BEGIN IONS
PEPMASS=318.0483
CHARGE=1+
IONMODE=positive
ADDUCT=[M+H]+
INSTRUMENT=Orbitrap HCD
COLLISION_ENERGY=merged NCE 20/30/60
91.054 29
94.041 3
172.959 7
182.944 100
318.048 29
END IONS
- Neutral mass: 317.0415
- Precursor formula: C16H17BrNO+
- Composition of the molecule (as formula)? C16H16BrNO
- Total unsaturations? 9
- Elucidated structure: O=C(NCCCc1ccccc1)c1ccc(Br)cc1
- Putative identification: 4-bromo-N-(3-phenylpropyl)benzamide
